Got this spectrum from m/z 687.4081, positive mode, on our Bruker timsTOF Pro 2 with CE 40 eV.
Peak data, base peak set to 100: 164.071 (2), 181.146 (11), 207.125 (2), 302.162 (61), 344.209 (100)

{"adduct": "[2M+H]+", "formula": "C18H25N5O2", "smiles": "CCn1cnnc1C1CCN(C(=O)c2ccc(OC(C)C)nc2)CC1", "name": "5-[4-(4-ethyl-4H-1,2,4-triazol-3-yl)piperidine-1-carbonyl]-2-(propan-2-yloxy)pyridine"}
